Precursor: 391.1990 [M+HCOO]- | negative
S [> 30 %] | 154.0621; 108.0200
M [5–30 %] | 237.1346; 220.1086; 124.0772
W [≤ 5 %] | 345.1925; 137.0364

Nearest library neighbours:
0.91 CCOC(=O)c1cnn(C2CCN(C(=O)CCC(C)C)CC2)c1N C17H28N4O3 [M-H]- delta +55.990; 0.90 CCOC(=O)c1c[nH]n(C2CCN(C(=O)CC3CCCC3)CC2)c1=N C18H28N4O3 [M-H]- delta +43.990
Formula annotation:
C18H26N4O3
Which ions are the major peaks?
220.1086 C11H14N3O2-, 154.0621 C6H8N3O2-, 108.0200 C4H2N3O-
Suggested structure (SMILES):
CCOC(=O)c1c[nH]n(C2CCN(C(=O)CC3C=CCC3)CC2)c1=N
Instrument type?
Bruker timsTOF Pro 2
Which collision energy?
40 eV
CCS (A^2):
205.4
